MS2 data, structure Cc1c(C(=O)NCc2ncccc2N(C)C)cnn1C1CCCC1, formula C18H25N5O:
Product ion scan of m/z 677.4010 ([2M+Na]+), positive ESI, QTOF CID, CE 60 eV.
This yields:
ProductMz Intensity
-------------------
 166.0971         2
 185.1651         2
 350.1959       100
